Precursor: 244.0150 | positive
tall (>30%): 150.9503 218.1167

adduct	[M+Na]+
formula	C9H7N3O2S
instrument	Orbitrap ID-X
collision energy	NCE 30
